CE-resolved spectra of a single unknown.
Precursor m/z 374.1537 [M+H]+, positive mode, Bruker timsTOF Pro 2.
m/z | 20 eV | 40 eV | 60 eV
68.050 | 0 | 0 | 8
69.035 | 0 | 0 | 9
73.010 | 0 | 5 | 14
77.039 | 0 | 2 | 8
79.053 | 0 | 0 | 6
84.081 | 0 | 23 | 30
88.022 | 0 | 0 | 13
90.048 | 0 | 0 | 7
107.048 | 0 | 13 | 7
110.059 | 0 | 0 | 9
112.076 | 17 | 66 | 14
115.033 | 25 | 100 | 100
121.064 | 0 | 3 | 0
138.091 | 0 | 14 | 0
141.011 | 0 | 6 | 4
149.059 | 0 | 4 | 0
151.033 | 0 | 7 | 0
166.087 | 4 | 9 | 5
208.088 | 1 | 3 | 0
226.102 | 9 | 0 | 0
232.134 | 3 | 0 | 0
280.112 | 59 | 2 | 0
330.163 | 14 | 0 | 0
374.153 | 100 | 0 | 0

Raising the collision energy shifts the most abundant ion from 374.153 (C19H24N3O3S+) to 115.033 (C4H7N2S+).
1. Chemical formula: C19H23N3O3S
2. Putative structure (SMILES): Cc1cnc(NC(=O)C2CCN(C(=O)CCOc3ccccc3)CC2)s1
3. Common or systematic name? N-(5-methyl-1,3-thiazol-2-yl)-1-(3-phenoxypropanoyl)piperidine-4-carboxamide
